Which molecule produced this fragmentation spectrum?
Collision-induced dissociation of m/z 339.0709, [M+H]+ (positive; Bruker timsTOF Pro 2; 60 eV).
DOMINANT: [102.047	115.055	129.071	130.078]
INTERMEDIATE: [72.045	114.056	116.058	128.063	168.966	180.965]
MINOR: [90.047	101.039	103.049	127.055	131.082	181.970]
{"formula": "C15H19BrN2O2", "smiles": "c1(C2(NC(=O)CCNC(C)=O)CCC2)cccc(Br)c1"}
